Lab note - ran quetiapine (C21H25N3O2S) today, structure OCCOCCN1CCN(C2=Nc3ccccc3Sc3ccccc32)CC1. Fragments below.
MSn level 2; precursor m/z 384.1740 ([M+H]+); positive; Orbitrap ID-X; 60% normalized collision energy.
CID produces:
strong (>30%): 221.1076 [C15H13N2+] 210.0374 [C13H8NS+]
medium (5-30%): 253.0795 [C15H13N2S+] 247.1231 [C17H15N2+] 70.0651 [C4H8N+] 279.0956 [C17H15N2S+] 45.0336 [C2H5O+]
weak (<5%): 219.0918 [C15H11N2+] 228.0479 96.0807 [C6H10N+] 209.0298 [C13H7NS+] 158.1176 [C8H16NO2+]
